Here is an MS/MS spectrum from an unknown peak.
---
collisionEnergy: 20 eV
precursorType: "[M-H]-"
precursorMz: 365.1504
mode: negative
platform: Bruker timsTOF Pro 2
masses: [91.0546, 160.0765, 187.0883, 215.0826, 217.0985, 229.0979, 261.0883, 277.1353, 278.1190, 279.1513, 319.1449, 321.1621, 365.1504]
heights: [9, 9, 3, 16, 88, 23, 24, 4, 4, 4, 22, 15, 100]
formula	C21H22N2O4
name	2-[1-(1-acetyl-2,3-dihydro-1H-indol-5-yl)-N-(2-phenylethyl)formamido]acetic acid
smiles	CC(=O)N1CCc2cc(C(=O)N(CCc3ccccc3)CC(=O)O)ccc21
